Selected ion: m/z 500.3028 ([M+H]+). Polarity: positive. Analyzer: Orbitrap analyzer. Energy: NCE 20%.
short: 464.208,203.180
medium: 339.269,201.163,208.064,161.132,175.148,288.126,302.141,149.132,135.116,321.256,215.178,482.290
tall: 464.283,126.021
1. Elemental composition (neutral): C26H45NO6S
2. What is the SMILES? C(CC(=O)NCCS(=O)(=O)O)C(C)C1CCC2C3CCC4CC(O)CCC4(C)C3CC(O)C12C
3. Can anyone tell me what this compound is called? Taurodeoxycholic acid
